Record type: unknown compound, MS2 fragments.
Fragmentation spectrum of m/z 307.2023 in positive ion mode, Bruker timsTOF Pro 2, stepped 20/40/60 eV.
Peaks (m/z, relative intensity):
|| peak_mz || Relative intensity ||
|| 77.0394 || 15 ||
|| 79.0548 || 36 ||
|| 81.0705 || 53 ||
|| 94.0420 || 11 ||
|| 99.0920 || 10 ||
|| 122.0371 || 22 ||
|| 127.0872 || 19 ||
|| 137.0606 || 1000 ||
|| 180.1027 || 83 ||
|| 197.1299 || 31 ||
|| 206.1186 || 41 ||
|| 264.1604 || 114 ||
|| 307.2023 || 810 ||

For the [M+H]+ case the neutral comes to 307.2023 - 1.0073 = 306.1950 Da.
Neutral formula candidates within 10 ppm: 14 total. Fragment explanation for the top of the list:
C10H26N8OS 0.0 ppm, 99%
C17H26N2O3 +2.2 ppm, 100%
C12H27ClN6O +5.0 ppm, 96%
C11H27N6O2P +5.6 ppm, 24%
C10H23FN8O2 +7.3 ppm, 24%
Result: C17H26N2O3 (+2.2 ppm, RDBE 6). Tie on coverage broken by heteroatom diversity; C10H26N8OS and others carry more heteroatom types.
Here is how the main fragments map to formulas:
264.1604 C15H22NO3+, loss of C2H5N
206.1186 C12H16NO2+, loss of C5H11NO
197.1299 C10H17N2O2+, loss of C7H10O
180.1027 C10H14NO2+, loss of C7H13NO
137.0606 C8H9O2+, loss of C9H18N2O
81.0705 C6H9+, loss of C11H18N2O3
79.0548 C6H7+, loss of C11H20N2O3
Annotated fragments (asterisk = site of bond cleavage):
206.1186 *CCN(CC*)C(=O)c1cc(C)c(CC)o1
197.1299 *C(=O)N1CCN(CC2CCOC2)CC1
137.0606 *C(=O)c1cc(C)c(CC)o1
ID: C1CN(C(=O)c2cc(C)c(CC)o2)CCN1CC1CCOC1  FORMULA: C17H26N2O3
